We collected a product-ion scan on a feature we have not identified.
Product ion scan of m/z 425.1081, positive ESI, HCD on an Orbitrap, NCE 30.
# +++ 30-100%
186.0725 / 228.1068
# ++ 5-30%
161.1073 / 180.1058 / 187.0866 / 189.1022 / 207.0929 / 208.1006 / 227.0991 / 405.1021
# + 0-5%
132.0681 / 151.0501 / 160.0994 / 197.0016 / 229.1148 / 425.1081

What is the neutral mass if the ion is [M+H]+? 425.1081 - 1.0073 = 424.1008 Da.
Neutral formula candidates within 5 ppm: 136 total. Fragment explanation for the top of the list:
C15H16F4N4O6 +0.5 ppm, 100%
C16H20F3N2O6P -0.7 ppm, 100%
C18H18F2N4O4S -2.0 ppm, 100%
C18H18F2N4O4S and C15H16F4N4O6 tie on the fragments. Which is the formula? C18H18F2N4O4S (-2.0 ppm, RDBE 11).
Candidate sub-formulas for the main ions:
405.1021 C18H18FN4O4S+, loss of hydrogen fluoride (FH)
227.0991 C11H13F2N2O+, loss of C7H6N2O3S
207.0929 C11H12FN2O+, loss of C7H7FN2O3S
189.1022 C11H13N2O+, loss of C7H6F2N2O3S
187.0866 C11H11N2O+, loss of C7H8F2N2O3S
186.0725 C9H10F2NO+, loss of C9H9N3O3S
161.1073 C10H13N2+, loss of C8H6F2N2O4S
Substructures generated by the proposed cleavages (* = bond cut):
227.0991 *N1CCN(c2ccccc2OC(F)F)CC1
161.1073 *c1ccccc1N1CCN(*)CC1
This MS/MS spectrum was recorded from c1ccc(OC(F)F)c(N2CCN(S(=O)(=O)c3ccc4[nH]c(=O)[nH]c4c3)CC2)c1, which has the formula C18H18F2N4O4S.
